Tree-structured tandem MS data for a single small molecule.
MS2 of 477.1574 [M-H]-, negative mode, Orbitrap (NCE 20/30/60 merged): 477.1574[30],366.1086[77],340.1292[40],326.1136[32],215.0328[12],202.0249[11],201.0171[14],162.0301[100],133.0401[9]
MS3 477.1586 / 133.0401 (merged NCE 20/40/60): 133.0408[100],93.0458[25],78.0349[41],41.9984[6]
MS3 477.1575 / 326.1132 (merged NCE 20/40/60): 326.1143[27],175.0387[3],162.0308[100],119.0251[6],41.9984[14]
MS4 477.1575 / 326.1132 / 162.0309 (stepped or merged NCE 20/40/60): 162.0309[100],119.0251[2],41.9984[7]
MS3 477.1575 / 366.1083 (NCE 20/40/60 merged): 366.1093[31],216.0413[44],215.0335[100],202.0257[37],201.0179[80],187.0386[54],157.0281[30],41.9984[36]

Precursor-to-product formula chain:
C25H22FN4O5-, minus C8H6FNO gives C17H16N3O4-, minus C10H12O2 gives C7H4N3O2-
C25H22FN4O5-, minus C6H6FN gives C19H16N3O5-
formula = C25H23FN4O5
smiles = COc1ccc(CCn2c(=O)c3ncccc3n(CC(=O)Nc3ccc(F)cc3)c2=O)cc1OC
